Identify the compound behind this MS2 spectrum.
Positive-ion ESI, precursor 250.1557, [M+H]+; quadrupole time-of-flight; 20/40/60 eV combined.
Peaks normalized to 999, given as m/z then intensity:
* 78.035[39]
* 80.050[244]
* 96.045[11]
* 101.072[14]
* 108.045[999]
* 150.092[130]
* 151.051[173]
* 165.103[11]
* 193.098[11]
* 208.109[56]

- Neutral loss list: C3H6 (propene) to 208.109
- Which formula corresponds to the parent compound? C13H19N3O2
- Substructure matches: urea; pyridine
- Propose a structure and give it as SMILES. CC(C)Oc1ncccc1CNC(=O)N1CCC1
- Name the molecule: N-{[2-(propan-2-yloxy)pyridin-3-yl]methyl}azetidine-1-carboxamide
